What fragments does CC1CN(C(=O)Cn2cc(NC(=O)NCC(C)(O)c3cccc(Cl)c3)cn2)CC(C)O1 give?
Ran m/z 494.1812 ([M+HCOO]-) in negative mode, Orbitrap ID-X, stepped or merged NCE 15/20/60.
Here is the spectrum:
41.998  22 = CNO-
44.998  3
210.032  100 = C10H9ClNO2-
448.176  51 = C21H27ClN5O4-
